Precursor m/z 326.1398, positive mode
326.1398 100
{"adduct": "[M+H]+", "candidate_formulas": "C12H16F5N5 (-0.2 ppm), C20H15N5 (-0.7 ppm), C17H16FN5O (-4.2 ppm); 20 CHNOPSFCl formulas within 5 ppm", "formula": "C20H15N5", "instrument": "Orbitrap ID-X", "collision_energy": "NCE 20"}
